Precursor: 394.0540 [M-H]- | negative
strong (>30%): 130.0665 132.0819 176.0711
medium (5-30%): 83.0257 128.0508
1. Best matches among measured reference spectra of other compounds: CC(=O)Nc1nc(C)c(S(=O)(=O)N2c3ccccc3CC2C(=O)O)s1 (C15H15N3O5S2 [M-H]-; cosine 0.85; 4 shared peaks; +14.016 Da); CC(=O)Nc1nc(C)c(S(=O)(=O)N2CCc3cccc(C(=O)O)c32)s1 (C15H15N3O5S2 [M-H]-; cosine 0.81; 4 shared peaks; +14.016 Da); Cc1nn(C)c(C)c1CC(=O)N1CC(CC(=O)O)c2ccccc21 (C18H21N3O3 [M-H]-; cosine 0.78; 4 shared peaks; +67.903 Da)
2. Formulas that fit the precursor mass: C16H17N3O5S2 (+0.8 ppm), C9H14F5N7OS2 (-2.2 ppm), C12H17N3O10S (-5.5 ppm), C22H10ClN5O (+9.8 ppm); 187 CHNOPSFCl formulas within 10 ppm
3. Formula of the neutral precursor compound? C16H17N3O5S2
4. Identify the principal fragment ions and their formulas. 176.0711 C10H10NO2-; 132.0819 C9H10N-; 130.0665 C9H8N-; 128.0508 C9H6N-
5. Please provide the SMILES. CC(=O)Nc1nc(C)c(S(=O)(=O)N2CCCc3cc(C(=O)O)ccc32)s1
6. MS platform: Bruker timsTOF Pro 2
7. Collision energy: 60 eV
8. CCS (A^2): 179.1
